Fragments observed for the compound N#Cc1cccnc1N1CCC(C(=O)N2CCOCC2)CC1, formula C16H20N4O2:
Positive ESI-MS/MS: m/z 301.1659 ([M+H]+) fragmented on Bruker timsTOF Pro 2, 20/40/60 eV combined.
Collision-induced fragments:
78.0352:3[C5H4N+] 88.0770:5[C4H10NO+] 103.0299:8[C6H3N2+] 105.0458:7[C6H5N2+] 120.0563:4[C6H6N3+] 132.0564:62[C7H6N3+] 158.0719:18[C9H8N3+] 169.0766:8[C11H9N2+] 170.0748:4 182.1183:7[C10H16NO2+] 184.0872:5[C11H10N3+] 185.0942:3 186.1032:41[C11H12N3+] 196.0879:6[C12H10N3+] 214.0979:100[C12H12N3O+] 301.1664:49[C16H21N4O2+]
